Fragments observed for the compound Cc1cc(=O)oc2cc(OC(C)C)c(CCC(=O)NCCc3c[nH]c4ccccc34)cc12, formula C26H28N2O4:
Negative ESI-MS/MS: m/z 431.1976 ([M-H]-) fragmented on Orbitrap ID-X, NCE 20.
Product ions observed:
ProductMz, Abundance
431.1950, 0.640
389.1480, 0.473
371.1375, 0.070
229.0486, 0.077
228.0648, 1.000
198.9924, 0.040
